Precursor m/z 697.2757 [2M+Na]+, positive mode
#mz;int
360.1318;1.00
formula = C19H19N3O3
precursor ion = C38H38N6NaO6+
instrument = Bruker timsTOF Pro 2
collision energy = 20 eV
ccs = 244.5
